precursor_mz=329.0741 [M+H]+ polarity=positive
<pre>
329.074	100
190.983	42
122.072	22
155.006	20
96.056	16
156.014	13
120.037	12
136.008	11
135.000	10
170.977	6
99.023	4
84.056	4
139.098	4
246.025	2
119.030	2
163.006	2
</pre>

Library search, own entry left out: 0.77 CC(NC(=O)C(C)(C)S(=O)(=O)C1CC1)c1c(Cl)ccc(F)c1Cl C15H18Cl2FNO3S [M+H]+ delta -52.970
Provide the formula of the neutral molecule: C14H15Cl2FN4
Loss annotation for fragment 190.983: C6H10N4
Deduced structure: CC(NC1CCc2ncnn2C1)c1cc(Cl)cc(Cl)c1F
Instrument: Bruker timsTOF Pro 2
Which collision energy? stepped 20/40/60 eV
CCS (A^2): 174.0
